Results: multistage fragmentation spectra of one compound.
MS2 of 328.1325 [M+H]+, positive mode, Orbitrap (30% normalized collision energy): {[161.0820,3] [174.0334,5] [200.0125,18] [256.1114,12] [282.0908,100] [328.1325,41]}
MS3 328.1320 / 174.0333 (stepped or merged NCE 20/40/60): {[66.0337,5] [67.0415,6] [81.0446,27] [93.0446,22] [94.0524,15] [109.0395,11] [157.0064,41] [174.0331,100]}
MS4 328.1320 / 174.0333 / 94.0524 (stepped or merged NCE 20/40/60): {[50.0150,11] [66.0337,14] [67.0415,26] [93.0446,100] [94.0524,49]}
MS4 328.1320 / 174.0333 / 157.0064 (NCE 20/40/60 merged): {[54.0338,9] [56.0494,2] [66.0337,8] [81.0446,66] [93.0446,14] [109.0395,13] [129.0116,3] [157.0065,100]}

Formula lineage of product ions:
C14H22N3O4S+, minus C9H14O2 gives C5H8N3O2S+, minus H2NO2S gives C5H6N2+
C14H22N3O4S+, minus C9H14O2 gives C5H8N3O2S+, minus H3N gives C5H5N2O2S+
Q: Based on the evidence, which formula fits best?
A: C14H21N3O4S
Q: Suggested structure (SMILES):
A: CCOC(=O)NS(=O)(=O)c1cnccc1NC1CCCCC1
